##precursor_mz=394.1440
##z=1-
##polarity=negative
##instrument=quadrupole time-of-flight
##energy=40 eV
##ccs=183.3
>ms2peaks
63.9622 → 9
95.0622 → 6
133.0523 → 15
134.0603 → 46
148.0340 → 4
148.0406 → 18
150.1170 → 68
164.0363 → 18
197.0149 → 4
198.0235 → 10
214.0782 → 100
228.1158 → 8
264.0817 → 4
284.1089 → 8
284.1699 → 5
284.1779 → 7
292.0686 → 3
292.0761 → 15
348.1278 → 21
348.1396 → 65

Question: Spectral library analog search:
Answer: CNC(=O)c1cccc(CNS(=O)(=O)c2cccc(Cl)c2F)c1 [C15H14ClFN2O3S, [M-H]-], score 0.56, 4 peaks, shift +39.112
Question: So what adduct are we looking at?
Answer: [M+HCOO]-
Question: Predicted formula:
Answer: C17H23N3O3S
Question: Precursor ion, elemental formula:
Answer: C18H24N3O5S-
Question: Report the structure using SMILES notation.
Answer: Cc1nc(S(=O)(=O)Cc2cccc(C(N)=O)c2)n(CC(C)C)c1C
